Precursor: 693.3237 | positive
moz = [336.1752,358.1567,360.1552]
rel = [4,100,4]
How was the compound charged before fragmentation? [2M+Na]+
What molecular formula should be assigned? C17H25N3O2S
Which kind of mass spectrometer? Bruker timsTOF Pro 2
CE: 20 eV
CCS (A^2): 256.6
